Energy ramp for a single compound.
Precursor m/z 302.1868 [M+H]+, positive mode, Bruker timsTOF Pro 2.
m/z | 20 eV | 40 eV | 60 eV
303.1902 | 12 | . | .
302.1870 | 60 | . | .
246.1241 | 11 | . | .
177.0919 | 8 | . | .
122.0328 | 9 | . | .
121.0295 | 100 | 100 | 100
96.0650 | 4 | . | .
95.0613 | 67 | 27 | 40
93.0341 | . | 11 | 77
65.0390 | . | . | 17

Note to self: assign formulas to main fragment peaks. 246.1241 C13H16N3O2+, 121.0295 C7H5O2+, 95.0613 C5H7N2+, 93.0341 C6H5O+, 65.0390 C5H5+. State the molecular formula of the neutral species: C17H23N3O2. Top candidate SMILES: CN(Cc1nccn1C)C(=O)c1ccc(OC(C)(C)C)cc1. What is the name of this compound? 4-(tert-butoxy)-N-methyl-N-[(1-methyl-1H-imidazol-2-yl)methyl]benzamide.
